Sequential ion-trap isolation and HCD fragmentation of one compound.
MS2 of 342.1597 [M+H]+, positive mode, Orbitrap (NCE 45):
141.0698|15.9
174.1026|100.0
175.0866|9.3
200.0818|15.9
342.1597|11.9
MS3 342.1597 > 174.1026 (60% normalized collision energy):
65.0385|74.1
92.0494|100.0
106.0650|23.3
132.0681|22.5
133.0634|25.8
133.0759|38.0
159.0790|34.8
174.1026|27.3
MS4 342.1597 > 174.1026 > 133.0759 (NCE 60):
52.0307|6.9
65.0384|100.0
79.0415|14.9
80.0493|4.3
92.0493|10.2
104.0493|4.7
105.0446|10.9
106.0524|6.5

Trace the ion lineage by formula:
C22H20N3O+ -(C12H8O)-> C10H12N3+ -(C2H3N)-> C8H9N2+
{"formula": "C22H19N3O", "smiles": "Cc1nc2ccc(NC(=O)Cc3cccc4ccccc34)cc2nc1C", "name": "N-(2,3-dimethyl-6-quinoxalinyl)-2-(1-naphthyl)acetamide"}
